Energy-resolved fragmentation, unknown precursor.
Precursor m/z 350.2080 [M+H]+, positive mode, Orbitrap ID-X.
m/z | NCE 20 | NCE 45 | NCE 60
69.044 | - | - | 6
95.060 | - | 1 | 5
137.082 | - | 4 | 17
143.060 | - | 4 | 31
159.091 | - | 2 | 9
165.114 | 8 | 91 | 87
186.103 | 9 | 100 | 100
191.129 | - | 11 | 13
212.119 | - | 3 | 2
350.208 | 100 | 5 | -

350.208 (C19H24N7+) rules the low-energy spectrum, and 186.103 (C11H12N3+) rules the high-energy one.
1. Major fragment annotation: 191.129 C10H15N4+, 186.103 C11H12N3+, 165.114 C8H13N4+, 143.060 C9H7N2+, 137.082 C6H9N4+
2. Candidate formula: C19H23N7
3. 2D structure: CCNc1ccnc(N2CCN(c3nc4ccccc4nc3C)CC2)n1
